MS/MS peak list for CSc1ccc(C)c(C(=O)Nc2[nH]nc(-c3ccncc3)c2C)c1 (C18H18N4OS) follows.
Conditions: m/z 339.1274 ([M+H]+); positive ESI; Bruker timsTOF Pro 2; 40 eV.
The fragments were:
x=91.055 y=48
x=93.071 y=20
x=97.012 y=21
x=103.055 y=24
x=104.063 y=33
x=122.019 y=66
x=132.069 y=51
x=137.043 y=1000
x=145.077 y=28
x=146.085 y=52
x=165.038 y=987
x=173.083 y=30
x=174.091 y=151
x=175.099 y=315
x=339.129 y=41
Ion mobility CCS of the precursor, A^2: 188.1
